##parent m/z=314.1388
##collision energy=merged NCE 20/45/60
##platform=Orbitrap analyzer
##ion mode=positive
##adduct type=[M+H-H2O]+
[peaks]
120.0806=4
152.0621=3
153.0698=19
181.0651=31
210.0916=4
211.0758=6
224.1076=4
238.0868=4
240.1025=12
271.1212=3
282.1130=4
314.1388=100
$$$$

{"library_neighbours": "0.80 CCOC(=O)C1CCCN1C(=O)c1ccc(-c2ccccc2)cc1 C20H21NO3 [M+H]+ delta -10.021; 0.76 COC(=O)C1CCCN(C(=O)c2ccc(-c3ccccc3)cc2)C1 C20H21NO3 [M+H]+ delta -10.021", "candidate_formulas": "C18H21NO5 (+0.3 ppm), C19H25NS2 (-2.3 ppm), C10H25N3O7S (+2.3 ppm), C12H22N5O4P (+3.5 ppm); 21 CHNOPSFCl formulas within 5 ppm", "formula": "C18H21NO5", "neutral_losses": "CH4O (methanol) to 282.1130", "class": "Amaryllidaceae alkaloids / Tazettine-type amaryllidaceae alkaloids", "np_class": "Alkaloids; Tyrosine alkaloids", "groups": "alcohol; methoxy; tertiary amine; benzene ring; pyrrolidine", "smiles": "COC1C=CC23c4cc5c(cc4COC2(O)CN(C)C3C1)OCO5", "name": "Tazettine"}
